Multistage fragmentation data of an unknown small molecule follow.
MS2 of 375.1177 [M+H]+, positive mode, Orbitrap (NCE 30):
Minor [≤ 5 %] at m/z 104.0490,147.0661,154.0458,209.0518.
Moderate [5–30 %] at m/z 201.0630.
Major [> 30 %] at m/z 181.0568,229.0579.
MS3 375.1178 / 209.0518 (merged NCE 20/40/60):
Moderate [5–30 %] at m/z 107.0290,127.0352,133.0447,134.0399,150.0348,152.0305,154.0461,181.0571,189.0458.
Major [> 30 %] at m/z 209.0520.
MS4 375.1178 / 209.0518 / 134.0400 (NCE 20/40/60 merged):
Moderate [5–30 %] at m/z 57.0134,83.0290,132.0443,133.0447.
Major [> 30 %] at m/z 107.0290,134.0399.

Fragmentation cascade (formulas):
C17H14F3N6O+, minus C7H7FN4 gives C10H7F2N2O+, minus C2H2FNO gives C8H5FN+
Q: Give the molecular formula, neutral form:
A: C17H13F3N6O
Q: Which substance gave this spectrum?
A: 2-(5-phenyl-2H-tetraazol-2-yl)-N'-[2-(trifluoromethyl)benzylidene]acetohydrazide
Q: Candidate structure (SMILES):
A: O=C(Cn1nnc(-c2ccccc2)n1)NN=Cc1ccccc1C(F)(F)F
